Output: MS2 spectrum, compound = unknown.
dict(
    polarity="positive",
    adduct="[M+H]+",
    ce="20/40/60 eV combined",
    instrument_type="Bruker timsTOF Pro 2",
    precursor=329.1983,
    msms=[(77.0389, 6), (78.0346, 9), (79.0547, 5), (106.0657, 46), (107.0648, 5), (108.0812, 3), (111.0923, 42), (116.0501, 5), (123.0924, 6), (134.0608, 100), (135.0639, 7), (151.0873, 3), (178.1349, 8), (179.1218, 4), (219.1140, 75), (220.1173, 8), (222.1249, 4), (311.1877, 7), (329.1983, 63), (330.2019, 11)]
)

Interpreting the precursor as [M+H]+ gives M = 329.1983 - 1.0073, i.e. 328.1910 Da.
A 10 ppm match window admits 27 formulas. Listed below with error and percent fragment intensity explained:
C15H25FN4O3 -0.1 ppm, 66%
C18H24N4O2 +3.3 ppm, 90%
C13H25ClN8 +6.0 ppm, 87%
C15H28N4O2S -6.9 ppm, 70%
C11H21FN10O +8.0 ppm, 68%
m/z 311.1877: C18H23N4O+ (C18H24N4O2); unassigned (C13H25ClN8).
Since C18H24N4O2 explains more fragment intensity than any rival, it was chosen (+3.3 ppm, RDBE 9).
Product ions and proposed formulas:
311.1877 C18H23N4O+, loss of water (H2O)
219.1140 C12H15N2O2+, loss of C6H10N2
178.1349 C10H16N3+, loss of C8H9NO2
134.0608 C8H8NO+, loss of C10H17N3O
123.0924 C7H11N2+, loss of C11H14N2O2
111.0923 C6H11N2+, loss of C12H14N2O2
106.0657 C7H8N+, loss of C11H17N3O2
78.0346 C5H4N+, loss of C13H21N3O2
77.0389 C6H5+, loss of C12H20N4O2
Which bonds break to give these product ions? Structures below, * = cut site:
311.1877 *CCC(NC(=O)c1ccncc1CC)C(*)c1c(C)nn(C)c1C
219.1140 *C1OCCC1NC(=O)c1ccncc1CC
134.0608 *C(=O)c1ccncc1CC
123.0924 *C(*)c1c(C)nn(C)c1C
The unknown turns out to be 3-ethyl-N-[(2R,3S)-2-(1,3,5-trimethyl-1H-pyrazol-4-yl)oxolan-3-yl]pyridine-4-carboxamide; its formula is C18H24N4O2 and its SMILES is CCc1cnccc1C(=O)NC1CCOC1c1c(C)nn(C)c1C.
